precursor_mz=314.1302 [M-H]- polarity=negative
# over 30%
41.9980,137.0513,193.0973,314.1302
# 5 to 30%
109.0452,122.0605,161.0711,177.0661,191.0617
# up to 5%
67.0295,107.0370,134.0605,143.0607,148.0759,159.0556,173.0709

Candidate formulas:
C12H19ClFN7 (+0.1 ppm), C17H18FN3O2 (-2.6 ppm), C12H21N5O3S (+3.1 ppm); 20 CHNOPSFCl formulas within 5 ppm
Top-ranked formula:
C17H18FN3O2
Interpreted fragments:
193.0973 C10H13N2O2-; 177.0661 C9H9N2O2-; 161.0711 C9H9N2O-; 137.0513 C7H6FN2-; 134.0605 C8H8NO-; 122.0605 C7H8NO-; 107.0370 C6H5NO-; 41.9980 CNO-
Informative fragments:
41.9980 = cyanate
Structure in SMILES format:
c1ccc(OC)c(NC(C)C(=O)NN=Cc2ccc(F)cc2)c1
MS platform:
Orbitrap ID-X
Which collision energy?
NCE 30%
